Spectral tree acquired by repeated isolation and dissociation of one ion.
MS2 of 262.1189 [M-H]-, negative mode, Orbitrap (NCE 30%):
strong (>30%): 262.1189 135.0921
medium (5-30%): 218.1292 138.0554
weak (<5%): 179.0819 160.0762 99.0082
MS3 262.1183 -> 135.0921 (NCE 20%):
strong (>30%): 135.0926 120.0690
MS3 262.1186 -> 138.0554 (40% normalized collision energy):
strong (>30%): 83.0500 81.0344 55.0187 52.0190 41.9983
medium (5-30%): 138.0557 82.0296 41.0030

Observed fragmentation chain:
C13H16N3O3- -(C5H5NO3)-> C8H11N2-
C13H16N3O3- -(C6H8N2O)-> C7H8NO2-
FORMULA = C13H17N3O3
SMILES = Cc1c(C2C(C(=O)O)CC(=O)N2C2CC2)cnn1C
